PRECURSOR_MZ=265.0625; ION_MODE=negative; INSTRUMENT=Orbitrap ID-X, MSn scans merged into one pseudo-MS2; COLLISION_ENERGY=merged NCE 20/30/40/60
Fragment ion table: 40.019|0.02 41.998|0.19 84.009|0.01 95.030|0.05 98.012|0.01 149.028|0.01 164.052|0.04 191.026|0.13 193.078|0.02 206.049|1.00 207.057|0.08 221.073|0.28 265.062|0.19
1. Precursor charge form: [M-H]-
2. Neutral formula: C12H11FN2O4
3. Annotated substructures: carboxylic acid; imide; urea; benzene ring; aryl fluoride
4. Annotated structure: c1(F)ccc(C2(C)NC(=O)N(CC(=O)O)C2=O)cc1
